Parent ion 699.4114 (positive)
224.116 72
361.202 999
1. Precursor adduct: [2M+Na]+
2. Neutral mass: 338.2107
3. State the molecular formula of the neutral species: C20H26N4O
4. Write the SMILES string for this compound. CN(Cc1nccn1Cc1ccccc1)C(=O)NC(C1CC1)C1CC1
5. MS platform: Bruker timsTOF Pro 2
6. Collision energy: 20/40/60 eV combined
7. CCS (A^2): 269.2
